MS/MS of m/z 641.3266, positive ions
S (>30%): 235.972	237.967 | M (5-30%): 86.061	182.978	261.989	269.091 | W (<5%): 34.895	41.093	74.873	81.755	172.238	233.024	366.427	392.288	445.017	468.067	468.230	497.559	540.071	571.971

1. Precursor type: [2M+Na]+
2. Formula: C15H23N3O4
3. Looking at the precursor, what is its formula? C30H46N6NaO8+
4. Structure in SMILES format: COCc1nc(C2COCCN2C(=O)C2CC(C)(C)C2)no1
5. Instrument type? Bruker timsTOF Pro 2
6. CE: 60 eV
7. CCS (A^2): 238.1
